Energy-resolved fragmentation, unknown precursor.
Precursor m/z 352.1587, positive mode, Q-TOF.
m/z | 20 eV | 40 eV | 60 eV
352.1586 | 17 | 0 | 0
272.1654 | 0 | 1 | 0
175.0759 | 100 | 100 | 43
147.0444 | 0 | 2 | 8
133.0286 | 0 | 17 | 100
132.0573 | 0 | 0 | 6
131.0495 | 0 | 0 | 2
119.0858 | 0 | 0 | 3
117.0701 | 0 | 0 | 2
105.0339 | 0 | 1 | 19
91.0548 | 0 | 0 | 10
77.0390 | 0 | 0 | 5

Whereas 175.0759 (C11H11O2+) is the most intense fragment under gentle conditions, 133.0286 (C8H5O2+) prevails under harsh ones.
ADDUCT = [M+H]+
FRAGMENTS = 175.0759 C11H11O2+; 133.0286 C8H5O2+; 105.0339 C7H5O+
FORMULA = C18H25NO4S
SMILES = CC1(C)COc2c(C(=O)N3CCCCC3CS(C)(=O)=O)cccc21
